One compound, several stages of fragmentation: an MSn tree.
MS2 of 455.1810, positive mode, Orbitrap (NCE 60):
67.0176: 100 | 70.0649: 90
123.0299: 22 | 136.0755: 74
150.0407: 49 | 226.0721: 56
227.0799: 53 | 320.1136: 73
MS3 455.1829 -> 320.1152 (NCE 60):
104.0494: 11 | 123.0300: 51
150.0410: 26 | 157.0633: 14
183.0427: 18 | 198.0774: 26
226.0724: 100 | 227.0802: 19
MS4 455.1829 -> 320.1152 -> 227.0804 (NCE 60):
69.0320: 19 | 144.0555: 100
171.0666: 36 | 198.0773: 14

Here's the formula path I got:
C25H23N6O3+ -(C8H9NO)-> C17H14N5O2+
- Adduct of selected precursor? [M+H]+
- What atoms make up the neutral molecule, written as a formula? C25H22N6O3
- Compound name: Tirabrutinib
- Structure, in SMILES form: CC#CC(=O)N1CCC(n2c(=O)n(-c3ccc(Oc4ccccc4)cc3)c3c(N)ncnc32)C1
